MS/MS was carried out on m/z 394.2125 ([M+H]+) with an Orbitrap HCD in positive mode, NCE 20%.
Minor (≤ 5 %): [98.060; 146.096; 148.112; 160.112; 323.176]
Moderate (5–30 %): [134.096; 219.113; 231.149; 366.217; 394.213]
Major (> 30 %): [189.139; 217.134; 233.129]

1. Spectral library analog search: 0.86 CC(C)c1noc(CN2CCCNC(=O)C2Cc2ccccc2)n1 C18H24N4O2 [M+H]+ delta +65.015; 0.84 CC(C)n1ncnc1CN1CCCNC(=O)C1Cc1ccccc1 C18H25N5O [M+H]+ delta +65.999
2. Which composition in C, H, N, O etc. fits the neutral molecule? C23H27N3O3
3. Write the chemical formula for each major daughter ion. 233.129 C13H17N2O2+, 217.134 C13H17N2O+, 189.139 C12H17N2+
4. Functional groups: amide, lactam, tertiary amine, benzene ring
5. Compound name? 3-benzyl-4-[3-(3,4-dihydro-2H-1,4-benzoxazin-4-yl)-3-oxopropyl]-1,4-diazepan-2-one
6. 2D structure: O=C1NCCCN(CCC(=O)N2CCOc3ccccc32)C1Cc1ccccc1
